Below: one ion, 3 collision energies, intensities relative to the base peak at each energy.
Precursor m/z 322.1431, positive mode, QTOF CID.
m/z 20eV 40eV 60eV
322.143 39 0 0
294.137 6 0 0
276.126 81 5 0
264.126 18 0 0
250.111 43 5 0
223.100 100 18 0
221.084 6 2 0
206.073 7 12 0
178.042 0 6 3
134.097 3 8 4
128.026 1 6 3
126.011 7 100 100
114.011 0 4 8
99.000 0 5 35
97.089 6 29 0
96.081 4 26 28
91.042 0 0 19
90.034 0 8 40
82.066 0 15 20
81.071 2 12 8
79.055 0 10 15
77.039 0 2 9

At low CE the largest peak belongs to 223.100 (C12H16ClN2+); by high CE, 126.011 (C6H5ClN+) is largest.
Question: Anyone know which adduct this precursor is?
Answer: [M+H]+
Question: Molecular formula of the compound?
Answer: C15H20ClN5O
Question: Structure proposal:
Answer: OCc1cn(C2CCCCC2NCc2ccc(Cl)cn2)nn1
Question: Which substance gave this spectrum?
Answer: {1-[(1R,2S)-2-{[(5-chloropyridin-2-yl)methyl]amino}cyclohexyl]-1H-1,2,3-triazol-4-yl}methanol
